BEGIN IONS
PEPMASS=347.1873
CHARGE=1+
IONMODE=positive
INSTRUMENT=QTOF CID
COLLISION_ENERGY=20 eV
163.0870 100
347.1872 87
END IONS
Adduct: [M+H]+
Formula: C21H22N4O
Rdbe: 13
Smiles: Cn1nc(C(=O)Nc2ccccc2Cc2cccnc2)c2c1CCCC2
Name: 1-methyl-N-{2-[(pyridin-3-yl)methyl]phenyl}-4,5,6,7-tetrahydro-1H-indazole-3-carboxamide
